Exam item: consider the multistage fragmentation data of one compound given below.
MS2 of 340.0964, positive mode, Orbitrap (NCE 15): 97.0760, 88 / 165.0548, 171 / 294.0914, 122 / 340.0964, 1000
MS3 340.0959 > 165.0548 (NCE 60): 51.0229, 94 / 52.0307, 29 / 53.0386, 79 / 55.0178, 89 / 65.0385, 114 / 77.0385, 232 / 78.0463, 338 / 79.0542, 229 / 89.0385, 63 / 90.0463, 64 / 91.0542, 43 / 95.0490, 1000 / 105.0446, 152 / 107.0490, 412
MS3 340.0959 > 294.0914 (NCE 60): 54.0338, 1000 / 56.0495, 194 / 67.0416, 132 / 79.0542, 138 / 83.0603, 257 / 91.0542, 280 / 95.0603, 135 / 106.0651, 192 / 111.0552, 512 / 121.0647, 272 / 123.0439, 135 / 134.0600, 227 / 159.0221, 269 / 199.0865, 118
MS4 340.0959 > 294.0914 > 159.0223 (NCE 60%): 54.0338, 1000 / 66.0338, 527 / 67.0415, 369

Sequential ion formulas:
C14H18N3O5S+ -(C5H9N3O2S)-> C9H9O3+
C14H18N3O5S+ -(CH2O2)-> C13H16N3O3S+ -(C8H9NO)-> C5H7N2O2S+
Question: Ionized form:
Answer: [M+H]+
Question: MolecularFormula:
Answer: C14H17N3O5S
Question: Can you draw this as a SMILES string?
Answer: Cc1cnn(C)c1S(=O)(=O)NCc1cccc(OCC(=O)O)c1
